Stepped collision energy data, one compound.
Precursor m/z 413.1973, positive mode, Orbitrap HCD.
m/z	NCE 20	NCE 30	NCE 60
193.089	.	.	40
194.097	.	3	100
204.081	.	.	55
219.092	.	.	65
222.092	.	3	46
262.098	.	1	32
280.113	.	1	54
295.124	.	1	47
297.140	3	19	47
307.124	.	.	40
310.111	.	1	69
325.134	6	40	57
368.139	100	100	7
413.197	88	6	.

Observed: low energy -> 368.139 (C23H18N3O2+) base peak; high energy -> 194.097 (C14H12N+) base peak.
Question: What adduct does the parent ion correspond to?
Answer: [M+H]+
Question: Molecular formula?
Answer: C25H24N4O2
Question: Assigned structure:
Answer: CN(C)Cc1cccc(N=C(c2ccccc2)c2c(O)[nH]c3cc(C(N)=O)ccc23)c1
